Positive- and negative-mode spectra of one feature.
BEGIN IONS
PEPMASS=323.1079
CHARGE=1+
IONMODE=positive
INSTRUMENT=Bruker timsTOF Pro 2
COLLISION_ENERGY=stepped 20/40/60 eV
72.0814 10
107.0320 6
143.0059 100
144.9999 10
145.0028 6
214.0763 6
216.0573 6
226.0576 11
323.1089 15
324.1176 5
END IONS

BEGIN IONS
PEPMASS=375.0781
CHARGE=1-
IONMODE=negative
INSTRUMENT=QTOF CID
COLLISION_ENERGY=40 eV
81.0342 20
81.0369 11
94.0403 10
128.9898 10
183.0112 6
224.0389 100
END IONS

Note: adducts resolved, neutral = 340.1112 from 323.1079 as [M+H-H2O]+, 340.1087 from 375.0781 as [M+Cl]-.
formula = C15H18ClFN4O2
fragments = from the [M+Cl]- precursor, 224.0389 C10H8ClFN3-; 128.9898 C6H3ClF-; 94.0403 C4H4N3-; 81.0342 C5H5O-
smiles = CC(C)(O)CNC(=O)Nc1ccnn1Cc1ccc(Cl)c(F)c1
